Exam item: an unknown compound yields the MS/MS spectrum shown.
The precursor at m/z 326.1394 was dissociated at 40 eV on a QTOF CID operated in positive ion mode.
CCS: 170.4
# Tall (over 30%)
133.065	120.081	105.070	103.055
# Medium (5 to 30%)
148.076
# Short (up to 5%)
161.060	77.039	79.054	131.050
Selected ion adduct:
[M+H]+
Molecular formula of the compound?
C19H19NO4
Give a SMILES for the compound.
c12ccccc1OCC(C(=O)NCC(C(=O)O)c1ccccc1)C2
Molecule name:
3-[(3,4-dihydro-2H-1-benzopyran-3-yl)formamido]-2-phenylpropanoic acid
